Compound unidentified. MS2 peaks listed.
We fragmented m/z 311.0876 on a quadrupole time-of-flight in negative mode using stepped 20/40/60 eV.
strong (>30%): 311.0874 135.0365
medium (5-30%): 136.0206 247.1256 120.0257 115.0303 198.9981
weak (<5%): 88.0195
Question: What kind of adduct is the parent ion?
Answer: [M-H]-
Question: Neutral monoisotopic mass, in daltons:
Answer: 312.0944
Question: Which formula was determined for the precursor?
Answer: C14H16FN2O3S-
Question: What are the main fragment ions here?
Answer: 198.9981 C7H4FN2O2S-; 120.0257 C7H3FN-
Question: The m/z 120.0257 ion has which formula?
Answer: C7H3FN-
Question: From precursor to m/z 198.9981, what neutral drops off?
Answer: C7H12O
Question: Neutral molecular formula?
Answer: C14H17FN2O3S
Question: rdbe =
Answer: 7
Question: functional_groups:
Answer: alcohol; nitrile; sulfonamide; benzene ring; aryl fluoride
Question: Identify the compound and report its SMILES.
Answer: CC1(CO)CCCC1NS(=O)(=O)c1cccc(F)c1C#N
Question: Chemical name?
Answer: 2-cyano-3-fluoro-N-[2-(hydroxymethyl)-2-methylcyclopentyl]benzene-1-sulfonamide
